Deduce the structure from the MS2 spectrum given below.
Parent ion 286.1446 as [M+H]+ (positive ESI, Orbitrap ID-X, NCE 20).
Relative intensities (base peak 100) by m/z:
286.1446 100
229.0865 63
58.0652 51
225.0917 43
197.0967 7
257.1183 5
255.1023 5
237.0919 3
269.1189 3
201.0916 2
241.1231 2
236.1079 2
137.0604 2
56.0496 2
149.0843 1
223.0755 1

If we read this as [M+H]+, the neutral should be 286.1446 - 1.0073 = 285.1373 Da.
Formula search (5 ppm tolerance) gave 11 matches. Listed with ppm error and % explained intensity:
C9H21ClFN5O2 +1.9 ppm, 96%
C8H21FN5O3P +2.5 ppm, 98%
C17H19NO3 +2.9 ppm, 95%
Fragment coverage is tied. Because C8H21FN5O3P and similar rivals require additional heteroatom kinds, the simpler C17H19NO3 is chosen (+2.9 ppm; RDBE 9).
Proposed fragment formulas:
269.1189 C17H17O3+, loss of ammonia (H3N)
257.1183 C16H17O3+, loss of CH3N
255.1023 C16H15O3+, loss of methylamine (CH5N)
237.0919 C16H13O2+, loss of CH7NO
229.0865 C14H13O3+, loss of C3H7N
225.0917 C15H13O2+, loss of C2H7NO
197.0967 C14H13O+, loss of C3H7NO2
58.0652 C3H8N+, loss of C14H12O3
Top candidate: Galanthaminone, C17H19NO3, SMILES C123C=CC(=O)CC1Oc1c(OC)ccc(c12)CN(C)CC3
Biosynthesis-based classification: Alkaloids > Tyrosine alkaloids
